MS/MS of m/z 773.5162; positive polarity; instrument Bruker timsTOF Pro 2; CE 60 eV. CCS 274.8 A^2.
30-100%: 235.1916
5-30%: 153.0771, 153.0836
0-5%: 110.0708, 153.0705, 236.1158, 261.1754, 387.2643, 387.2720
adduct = [2M+H]+
neutral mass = 386.2543
formula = C19H30N8O
smiles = CC(NC(=O)N1CCCC(c2n[nH]c(C3CCCCC3)n2)C1)c1nncn1C
